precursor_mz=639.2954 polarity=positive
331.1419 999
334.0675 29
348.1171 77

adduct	[2M+Na]+
formula	C19H20N2O2
instrument	Bruker timsTOF Pro 2
collision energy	40 eV
ccs	237.7
